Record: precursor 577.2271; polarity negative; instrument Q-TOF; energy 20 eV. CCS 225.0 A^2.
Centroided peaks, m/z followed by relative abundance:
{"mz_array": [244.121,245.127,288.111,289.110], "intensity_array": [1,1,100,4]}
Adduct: [2M-H]-
Neutral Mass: 289.1175
Formula: C13H15N5O3
Rdbe: 9
Smiles: Cn1ncc(C2CC2)c1C(=O)Nc1cnn(CC(=O)O)c1
Name: 2-[4-(4-cyclopropyl-1-methyl-1H-pyrazole-5-amido)-1H-pyrazol-1-yl]acetic acid
